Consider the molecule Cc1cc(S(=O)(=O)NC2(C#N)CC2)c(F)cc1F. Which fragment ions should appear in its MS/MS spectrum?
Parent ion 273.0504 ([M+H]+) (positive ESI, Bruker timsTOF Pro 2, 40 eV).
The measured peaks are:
abundant | 127.036 [C7H5F2+] 143.031
less abundant | 115.036 [C6H5F2+] 107.030 101.020 155.042
low abundance | 95.030 [C6H4F+] 77.039 [C6H5+] 190.997 141.053
